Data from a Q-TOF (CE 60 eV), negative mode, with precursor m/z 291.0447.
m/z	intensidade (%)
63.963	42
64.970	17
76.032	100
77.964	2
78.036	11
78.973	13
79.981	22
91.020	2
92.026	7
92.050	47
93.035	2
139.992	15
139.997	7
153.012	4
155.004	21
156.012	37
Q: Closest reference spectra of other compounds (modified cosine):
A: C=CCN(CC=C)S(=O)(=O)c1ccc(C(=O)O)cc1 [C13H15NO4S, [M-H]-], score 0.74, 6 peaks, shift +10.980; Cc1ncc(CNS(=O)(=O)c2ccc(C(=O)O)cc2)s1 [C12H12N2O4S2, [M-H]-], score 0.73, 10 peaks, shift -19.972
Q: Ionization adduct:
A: [M-H]-
Q: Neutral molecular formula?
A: C13H12N2O4S
Q: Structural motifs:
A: carboxylic acid; sulfonamide; benzene ring; pyridine
Q: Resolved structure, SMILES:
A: O=C(O)c1ccc(S(=O)(=O)NCc2ccccn2)cc1
